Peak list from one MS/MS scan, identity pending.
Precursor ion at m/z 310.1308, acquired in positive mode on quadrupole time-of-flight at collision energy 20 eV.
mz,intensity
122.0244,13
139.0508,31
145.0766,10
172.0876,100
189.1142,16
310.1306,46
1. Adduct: [M+H]+
2. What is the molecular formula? C16H15N5O2
3. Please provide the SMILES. CC(NC(=O)c1cnccc1O)c1ccc(-n2cncn2)cc1
